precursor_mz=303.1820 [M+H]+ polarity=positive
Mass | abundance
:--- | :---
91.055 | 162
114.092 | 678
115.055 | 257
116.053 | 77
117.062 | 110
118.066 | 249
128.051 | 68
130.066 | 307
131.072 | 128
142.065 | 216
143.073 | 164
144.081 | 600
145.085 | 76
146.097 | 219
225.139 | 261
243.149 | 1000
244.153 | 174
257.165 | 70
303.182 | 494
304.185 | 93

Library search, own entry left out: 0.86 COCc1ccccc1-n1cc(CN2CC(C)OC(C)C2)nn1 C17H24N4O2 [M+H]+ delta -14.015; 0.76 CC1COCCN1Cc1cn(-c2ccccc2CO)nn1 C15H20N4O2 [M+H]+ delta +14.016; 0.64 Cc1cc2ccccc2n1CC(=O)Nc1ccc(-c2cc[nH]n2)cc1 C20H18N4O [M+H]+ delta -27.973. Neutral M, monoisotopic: 302.1743. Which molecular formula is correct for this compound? C16H22N4O2. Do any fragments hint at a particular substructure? 91.055 = benzyl/tropylium. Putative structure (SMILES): COCc1ccccc1-n1cc(CN2CCC(O)CC2)nn1. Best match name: 1-({1-[2-(methoxymethyl)phenyl]-1H-1,2,3-triazol-4-yl}methyl)piperidin-4-ol. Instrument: Bruker timsTOF Pro 2. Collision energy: stepped 20/40/60 eV. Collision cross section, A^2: 176.7.
